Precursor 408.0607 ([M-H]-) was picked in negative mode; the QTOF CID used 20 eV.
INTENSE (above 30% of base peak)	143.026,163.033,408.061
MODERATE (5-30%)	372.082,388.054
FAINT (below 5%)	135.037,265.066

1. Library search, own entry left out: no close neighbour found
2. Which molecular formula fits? C15H18ClF2N3O4S
3. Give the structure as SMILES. O=C(CNC(=O)c1cc(S(=O)(=O)N2CCCC2)ccc1Cl)NCC(F)F
